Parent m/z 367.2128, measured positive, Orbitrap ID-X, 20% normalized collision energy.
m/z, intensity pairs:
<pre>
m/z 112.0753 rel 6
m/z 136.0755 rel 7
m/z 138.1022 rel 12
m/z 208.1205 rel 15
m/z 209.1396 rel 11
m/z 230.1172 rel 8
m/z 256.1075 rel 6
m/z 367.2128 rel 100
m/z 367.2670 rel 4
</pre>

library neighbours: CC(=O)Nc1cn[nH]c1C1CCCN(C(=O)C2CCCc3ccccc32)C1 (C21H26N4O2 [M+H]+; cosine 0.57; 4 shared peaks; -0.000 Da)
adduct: [M+H]+
candidate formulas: C21H26N4O2 (-0.1 ppm), C13H30N6O4S (+1.6 ppm), C16H29F3N4S (-2.7 ppm), C20H30O6 (+3.5 ppm), C14H23FN10O (+4.1 ppm); 20 CHNOPSFCl formulas within 5 ppm
formula: C21H26N4O2
fragments: 256.1075 C14H14N3O2+, 230.1172 C14H16NO2+, 138.1022 C7H12N3+, 136.0755 C8H10NO+, 112.0753 C6H10NO+
smiles: Cn1nc2c(c1NC(=O)C1CCCN(C(=O)Cc3ccccc3)C1)CCC2
